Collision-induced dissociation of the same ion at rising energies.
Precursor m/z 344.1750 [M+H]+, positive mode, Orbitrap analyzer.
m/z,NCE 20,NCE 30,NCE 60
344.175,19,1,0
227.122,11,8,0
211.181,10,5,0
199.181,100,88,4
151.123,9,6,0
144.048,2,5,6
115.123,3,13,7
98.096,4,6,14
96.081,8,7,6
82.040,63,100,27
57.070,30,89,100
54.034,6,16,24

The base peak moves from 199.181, C11H23N2O+, at the lowest energy to 57.070, C4H9+, at the highest.
Annotate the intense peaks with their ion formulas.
199.181 C11H23N2O+; 115.123 C6H15N2+; 98.096 C6H12N+; 82.040 C3H4N3+; 57.070 C4H9+; 54.034 C3H4N+
MolecularFormula:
C14H25N5O3S
Q: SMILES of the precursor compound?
Cn1nncc1S(=O)(=O)N1CCCC(CNC(=O)C(C)(C)C)C1
